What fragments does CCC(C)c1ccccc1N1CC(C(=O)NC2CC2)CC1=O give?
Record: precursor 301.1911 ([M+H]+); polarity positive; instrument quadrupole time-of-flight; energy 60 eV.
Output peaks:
160.0756 2 C10H10NO+
147.1048 9 C10H13N+
146.0967 6 C10H12N+
132.0814 89 C9H10N+
131.0728 3 C9H9N+
130.0662 2 C9H8N+
120.0816 11 C8H10N+
118.0654 9 C8H8N+
117.0580 16 C8H7N+
115.0546 3 C9H7+
106.0658 100 C7H8N+
105.0705 3 C8H9+
104.0500 5 C7H6N+
91.0549 6 C7H7+
79.0545 14 C6H7+
77.0387 31 C6H5+
